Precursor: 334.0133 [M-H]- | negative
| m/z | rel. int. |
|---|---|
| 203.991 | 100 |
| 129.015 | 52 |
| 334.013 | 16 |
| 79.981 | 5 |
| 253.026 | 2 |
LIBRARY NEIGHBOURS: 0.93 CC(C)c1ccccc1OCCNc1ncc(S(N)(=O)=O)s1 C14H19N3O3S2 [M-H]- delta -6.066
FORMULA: C11H11F2N3O3S2
FRAGMENTS: 203.991 C5H6N3O2S2-, 129.015 C6H3F2O-, 79.981 H2NO2S-
SMILES: NS(=O)(=O)c1cnc(NCCOc2ccc(F)c(F)c2)s1
INSTRUMENT: Bruker timsTOF Pro 2
COLLISION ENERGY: 20 eV
CCS: 172.4
